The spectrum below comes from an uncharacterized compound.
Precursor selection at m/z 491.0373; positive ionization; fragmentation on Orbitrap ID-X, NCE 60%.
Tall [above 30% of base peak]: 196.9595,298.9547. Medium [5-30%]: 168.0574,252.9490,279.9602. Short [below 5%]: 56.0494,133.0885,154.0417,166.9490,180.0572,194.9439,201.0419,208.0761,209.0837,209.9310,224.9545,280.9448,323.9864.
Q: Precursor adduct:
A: [M+H]+
Q: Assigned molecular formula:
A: C22H20BrClN2O4
Q: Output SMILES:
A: COc1cc(Br)cc2cc(C(=O)N3CCN(c4ccc(C)c(Cl)c4)CC3)c(=O)oc12
Q: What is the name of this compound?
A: 6-bromo-3-{[4-(3-chloro-4-methylphenyl)piperazin-1-yl]carbonyl}-8-methoxy-2H-chromen-2-one
